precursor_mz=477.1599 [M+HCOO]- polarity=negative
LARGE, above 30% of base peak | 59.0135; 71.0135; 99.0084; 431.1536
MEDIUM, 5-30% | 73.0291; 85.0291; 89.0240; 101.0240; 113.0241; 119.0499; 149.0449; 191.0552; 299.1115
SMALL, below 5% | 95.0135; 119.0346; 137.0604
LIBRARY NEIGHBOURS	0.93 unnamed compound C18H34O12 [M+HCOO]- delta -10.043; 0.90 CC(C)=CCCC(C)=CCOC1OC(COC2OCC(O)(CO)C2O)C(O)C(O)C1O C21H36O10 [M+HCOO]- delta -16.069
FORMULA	C19H28O11
PRECURSOR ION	C20H29O13-
DIAGNOSTIC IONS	113.0241 = hexuronic-acid or hexose ring fragment; 59.0135 = acetate or sugar cross-ring ion
RDBE	6
CLASS	Organic oxygen compounds > Organooxygen compounds > Carbohydrates and carbohydrate conjugates
NP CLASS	Shikimates and Phenylpropanoids; Phenylethanoids (C6-C2); Phenylethanoids
GROUPS	phenol; alcohol; glycoside; benzene ring
SMILES	OCC1OC(OCCc2ccc(O)cc2)C(OC2OCC(O)(CO)C2O)C(O)C1O
NAME	Darendoside A
INSTRUMENT	Orbitrap ID-X
COLLISION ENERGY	stepped or merged NCE 15/20/60
